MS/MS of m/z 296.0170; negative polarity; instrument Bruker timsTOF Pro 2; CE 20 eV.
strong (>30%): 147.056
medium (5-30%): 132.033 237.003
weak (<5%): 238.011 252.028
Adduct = [M-H]-
Formula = C11H11N3O3S2
Name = 2-({5-[(3-methoxyphenyl)amino]-1,3,4-thiadiazol-2-yl}sulfanyl)acetic acid
Smiles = COc1cccc(Nc2nnc(SCC(=O)O)s2)c1
